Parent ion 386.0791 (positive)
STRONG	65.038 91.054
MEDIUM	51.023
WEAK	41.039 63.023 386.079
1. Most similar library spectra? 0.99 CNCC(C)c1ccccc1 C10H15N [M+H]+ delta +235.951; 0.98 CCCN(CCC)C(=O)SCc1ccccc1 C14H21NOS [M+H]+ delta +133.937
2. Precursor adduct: [M+H]+
3. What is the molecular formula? C20H16ClNO5
4. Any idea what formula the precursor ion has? C20H17ClNO5+
5. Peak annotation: 91.054 C7H7+; 51.023 C4H3+
6. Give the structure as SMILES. COc1ccc(Cl)cc1NC(=O)c1cc(=O)c(OCc2ccccc2)co1
7. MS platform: Orbitrap ID-X, MSn scans merged into one pseudo-MS2
8. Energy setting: NCE 15/20/40/60 merged
